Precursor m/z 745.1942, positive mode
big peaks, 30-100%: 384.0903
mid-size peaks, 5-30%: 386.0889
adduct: [2M+Na]+
formula: C15H23NO5S2
instrument: Bruker timsTOF Pro 2
collision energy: 20 eV
ccs: 266.4
